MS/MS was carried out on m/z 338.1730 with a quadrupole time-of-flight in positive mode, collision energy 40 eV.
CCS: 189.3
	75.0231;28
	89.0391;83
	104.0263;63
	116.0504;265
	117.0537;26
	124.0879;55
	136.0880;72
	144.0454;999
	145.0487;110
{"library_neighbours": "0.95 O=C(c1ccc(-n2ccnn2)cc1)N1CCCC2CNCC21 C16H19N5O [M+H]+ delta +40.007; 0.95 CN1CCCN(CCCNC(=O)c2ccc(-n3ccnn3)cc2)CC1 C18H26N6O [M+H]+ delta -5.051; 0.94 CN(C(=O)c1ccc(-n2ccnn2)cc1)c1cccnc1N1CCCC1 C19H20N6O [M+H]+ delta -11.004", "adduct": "[M+H]+", "neutral_mass": "337.1651", "candidate_formulas": "C17H19N7O (+1.8 ppm), C15H24N5O2P (-3.1 ppm), C16H26F3NOS (-8.9 ppm), C11H23F4N3O4 (+9.7 ppm); 39 CHNOPSFCl formulas within 10 ppm", "formula": "C17H19N7O", "fragments": "144.0454 C9H6NO+; 136.0880 C7H10N3+; 124.0879 C6H10N3+; 116.0504 C8H6N+; 104.0263 C5H2N3+; 89.0391 C7H5+", "smiles": "CN(Cc1nnc(C2CC2)n1C)C(=O)c1ccc(-n2ccnn2)cc1"}
